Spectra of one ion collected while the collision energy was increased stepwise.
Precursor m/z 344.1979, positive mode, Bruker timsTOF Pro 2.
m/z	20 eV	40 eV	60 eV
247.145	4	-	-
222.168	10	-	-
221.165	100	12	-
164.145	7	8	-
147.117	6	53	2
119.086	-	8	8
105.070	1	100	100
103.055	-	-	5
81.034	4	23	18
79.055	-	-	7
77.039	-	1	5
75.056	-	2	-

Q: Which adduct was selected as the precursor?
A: [M+H]+
Q: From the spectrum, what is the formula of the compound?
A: C19H25N3O3
Q: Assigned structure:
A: Cc1cccc(C(C)(C)CNC(=O)CNC(=O)NCc2ccco2)c1
